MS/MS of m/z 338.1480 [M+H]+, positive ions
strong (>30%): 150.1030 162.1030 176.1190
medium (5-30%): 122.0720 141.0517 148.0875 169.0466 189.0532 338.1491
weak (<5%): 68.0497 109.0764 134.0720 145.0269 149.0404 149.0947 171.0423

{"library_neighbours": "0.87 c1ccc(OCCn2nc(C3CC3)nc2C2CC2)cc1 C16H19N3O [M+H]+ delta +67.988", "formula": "C17H18F3N3O", "fragments": "169.0466 C9H7F2O+, 162.1030 C9H12N3+, 150.1030 C8H12N3+", "smiles": "FC(F)(F)c1ccc(OCCn2nc(C3CC3)nc2C2CC2)cc1", "instrument": "Bruker timsTOF Pro 2", "collision_energy": "40 eV", "ccs": "179.0"}
